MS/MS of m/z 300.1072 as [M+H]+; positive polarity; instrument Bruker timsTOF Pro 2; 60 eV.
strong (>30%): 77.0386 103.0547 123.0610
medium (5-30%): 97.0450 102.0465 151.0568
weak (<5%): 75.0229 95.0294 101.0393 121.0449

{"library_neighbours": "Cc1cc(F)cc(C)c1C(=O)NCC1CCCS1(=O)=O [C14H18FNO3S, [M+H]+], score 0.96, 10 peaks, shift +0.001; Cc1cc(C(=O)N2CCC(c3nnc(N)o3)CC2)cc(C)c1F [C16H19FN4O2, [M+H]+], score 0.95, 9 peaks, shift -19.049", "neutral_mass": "299.0991", "formula": "C14H18FNO3S", "smiles": "Cc1cc(C(=O)NCC2(S(C)(=O)=O)CC2)cc(C)c1F"}
